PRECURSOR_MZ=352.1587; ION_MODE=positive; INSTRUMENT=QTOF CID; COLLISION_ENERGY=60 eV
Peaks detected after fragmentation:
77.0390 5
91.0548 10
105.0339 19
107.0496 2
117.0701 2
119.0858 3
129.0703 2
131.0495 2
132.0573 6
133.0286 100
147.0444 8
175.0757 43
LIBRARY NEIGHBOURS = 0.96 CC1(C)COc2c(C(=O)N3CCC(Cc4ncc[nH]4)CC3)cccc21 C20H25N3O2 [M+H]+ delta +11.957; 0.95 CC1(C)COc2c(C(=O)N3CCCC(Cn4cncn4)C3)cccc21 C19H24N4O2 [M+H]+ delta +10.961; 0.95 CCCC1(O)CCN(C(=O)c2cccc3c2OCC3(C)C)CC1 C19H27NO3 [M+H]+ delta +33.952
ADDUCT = [M+H]+
FORMULA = C18H25NO4S
PRECURSOR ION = C18H26NO4S+
SMILES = C1CCC(CS(C)(=O)=O)N(C(=O)c2cccc3c2OCC3(C)C)C1
